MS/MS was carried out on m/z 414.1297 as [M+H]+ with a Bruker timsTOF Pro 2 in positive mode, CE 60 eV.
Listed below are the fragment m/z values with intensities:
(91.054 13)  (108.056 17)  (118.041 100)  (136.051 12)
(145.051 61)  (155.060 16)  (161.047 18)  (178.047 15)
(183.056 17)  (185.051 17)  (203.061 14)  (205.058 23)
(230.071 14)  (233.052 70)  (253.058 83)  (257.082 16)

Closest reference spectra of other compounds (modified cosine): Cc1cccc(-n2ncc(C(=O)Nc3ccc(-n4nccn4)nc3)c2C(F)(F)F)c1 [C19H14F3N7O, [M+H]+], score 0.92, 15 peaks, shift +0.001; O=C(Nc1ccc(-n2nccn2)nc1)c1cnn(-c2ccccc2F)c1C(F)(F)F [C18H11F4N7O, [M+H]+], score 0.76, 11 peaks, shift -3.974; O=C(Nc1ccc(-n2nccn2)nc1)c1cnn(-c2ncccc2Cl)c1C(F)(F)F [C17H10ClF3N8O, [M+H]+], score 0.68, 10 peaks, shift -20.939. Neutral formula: C19H14F3N7O. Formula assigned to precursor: C19H15F3N7O+. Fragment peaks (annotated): 253.058 C12H8F3N2O+; 233.052 C12H7F2N2O+; 205.058 C11H7F2N2+; 185.051 C11H6FN2+; 145.051 C7H5N4+. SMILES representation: Cc1ccccc1-n1ncc(C(=O)Nc2ccc(-n3nccn3)nc2)c1C(F)(F)F.
